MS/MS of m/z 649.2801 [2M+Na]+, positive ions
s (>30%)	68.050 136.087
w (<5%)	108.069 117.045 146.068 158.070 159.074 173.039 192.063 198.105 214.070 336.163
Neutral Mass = 313.1451
Formula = C15H16FN7
Fragments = 158.070 C7H9N3Na+; 146.068 C6H9N3Na+; 136.087 C7H10N3+; 117.045 C7H5N2+; 68.050 C4H6N+
Smiles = Cc1ccc(F)c(-n2nnnc2CN2CC(n3cccn3)C2)c1
Name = 1-(2-fluoro-5-methylphenyl)-5-{[3-(1H-pyrazol-1-yl)azetidin-1-yl]methyl}-1H-1,2,3,4-tetrazole
Instrument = Bruker timsTOF Pro 2
Collision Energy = 60 eV
Ccs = 247.6
